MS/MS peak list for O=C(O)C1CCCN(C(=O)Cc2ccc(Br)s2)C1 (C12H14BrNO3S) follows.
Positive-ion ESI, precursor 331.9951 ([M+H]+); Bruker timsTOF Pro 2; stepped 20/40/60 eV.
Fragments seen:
mass/charge,Intensity
84.0816,30
96.0038,16
112.0770,66
130.0867,20
174.9221,100
285.9895,31
313.9853,64
331.9951,80
